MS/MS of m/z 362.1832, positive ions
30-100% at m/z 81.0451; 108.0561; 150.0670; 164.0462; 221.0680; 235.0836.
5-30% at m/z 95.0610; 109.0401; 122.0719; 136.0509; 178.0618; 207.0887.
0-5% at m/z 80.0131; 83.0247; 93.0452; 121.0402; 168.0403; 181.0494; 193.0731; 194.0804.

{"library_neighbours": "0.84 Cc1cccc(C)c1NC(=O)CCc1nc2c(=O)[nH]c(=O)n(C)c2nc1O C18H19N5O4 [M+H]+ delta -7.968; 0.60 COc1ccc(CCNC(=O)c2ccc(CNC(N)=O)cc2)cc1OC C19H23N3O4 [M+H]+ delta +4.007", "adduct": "[M+H]+", "formula": "C17H23N5O4", "smiles": "Cn1c(=O)c2nc(CCC(=O)NC3CCCCC3)c(=O)[nH]c2n(C)c1=O", "instrument": "Bruker timsTOF Pro 2", "collision_energy": "60 eV", "ccs": "191.8"}
